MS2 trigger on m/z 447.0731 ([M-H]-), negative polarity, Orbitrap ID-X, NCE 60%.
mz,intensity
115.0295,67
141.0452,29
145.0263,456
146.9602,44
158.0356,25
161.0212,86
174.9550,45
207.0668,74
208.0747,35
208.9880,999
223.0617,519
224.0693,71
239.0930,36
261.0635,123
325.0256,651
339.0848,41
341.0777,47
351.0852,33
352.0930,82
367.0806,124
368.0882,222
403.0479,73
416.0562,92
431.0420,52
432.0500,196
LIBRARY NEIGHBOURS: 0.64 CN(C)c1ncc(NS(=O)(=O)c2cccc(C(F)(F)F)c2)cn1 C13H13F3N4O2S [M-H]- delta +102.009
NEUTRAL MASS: 448.0817
CANDIDATE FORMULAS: C15H10F2N10O5 (0.0 ppm), C20H15F3N4O3S (-2.9 ppm), C14H14F6N4O6 (-3.1 ppm); 188 CHNOPSFCl formulas within 5 ppm
FORMULA: C20H15F3N4O3S
FRAGMENTS: 432.0500 C19H11F3N4O3S-, 431.0420 C19H10F3N4O3S-, 416.0562 C19H11F3N4O2S-, 403.0479 C18H10F3N4O2S-, 145.0263 C7H4F3-
SMILES: COc1ccc2nc(-c3ccc(NS(=O)(=O)c4cccc(C(F)(F)F)c4)cc3)cn2n1
